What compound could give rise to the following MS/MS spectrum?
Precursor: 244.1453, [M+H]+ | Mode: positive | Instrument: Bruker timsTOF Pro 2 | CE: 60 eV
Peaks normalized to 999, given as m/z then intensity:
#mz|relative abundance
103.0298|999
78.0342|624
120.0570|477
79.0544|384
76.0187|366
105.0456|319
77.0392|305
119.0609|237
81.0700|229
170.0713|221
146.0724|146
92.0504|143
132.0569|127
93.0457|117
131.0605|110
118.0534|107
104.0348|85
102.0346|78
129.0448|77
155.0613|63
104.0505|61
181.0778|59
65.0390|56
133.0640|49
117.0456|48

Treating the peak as [M+H]+ leaves a neutral of 244.1453 - 1.0073 = 243.1380 Da.
Of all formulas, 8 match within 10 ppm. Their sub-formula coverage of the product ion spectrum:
C11H18FN3O2 -1.2 ppm, 34%
C12H22NO2P -3.3 ppm, 50%
C14H17N3O +3.5 ppm, 97%
C13H22ClNO -4.0 ppm, 23%
C7H14FN9 +9.9 ppm, 76%
With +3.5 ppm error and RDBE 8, C14H17N3O fits the fragments better than the alternatives.
Consistent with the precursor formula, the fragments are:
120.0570 C6H6N3+, loss of C8H12O
105.0456 C6H5N2+, loss of C8H13NO
103.0298 C6H3N2+, loss of C8H15NO
79.0544 C6H7+, loss of C8H11N3O
78.0342 C5H4N+, loss of C9H14N2O
77.0392 C6H5+, loss of C8H13N3O
76.0187 C5H2N+, loss of C9H16N2O
Bond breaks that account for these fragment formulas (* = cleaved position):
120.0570 *N(*)c1ncccc1C#N
105.0456 *c1ncccc1C#N
103.0298 *c1ncccc1C#N
79.0544 *CC1(*)CCCC1
Correct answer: N#Cc1cccnc1N1CCOC2(CCCC2)C1 with formula C14H17N3O
